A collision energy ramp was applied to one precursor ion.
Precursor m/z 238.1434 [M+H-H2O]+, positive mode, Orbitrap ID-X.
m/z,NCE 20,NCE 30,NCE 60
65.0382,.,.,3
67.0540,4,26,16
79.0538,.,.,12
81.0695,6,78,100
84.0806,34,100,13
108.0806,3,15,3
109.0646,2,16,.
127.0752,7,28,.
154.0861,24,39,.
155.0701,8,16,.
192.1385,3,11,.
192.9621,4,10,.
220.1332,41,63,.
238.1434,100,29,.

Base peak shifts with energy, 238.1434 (C13H20NO3+) first, then 81.0695 (C6H9+) at the top of the ramp.
Q: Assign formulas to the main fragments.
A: 220.1332 C13H18NO2+; 192.1385 C12H18NO+; 155.0701 C8H11O3+; 154.0861 C8H12NO2+; 127.0752 C7H11O2+; 109.0646 C7H9O+; 108.0806 C7H10N+; 84.0806 C5H10N+
Q: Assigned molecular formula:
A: C13H21NO4
Q: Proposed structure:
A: C1(C(=O)O)CCCC(C(=O)NCC2(CO)CC2)C1
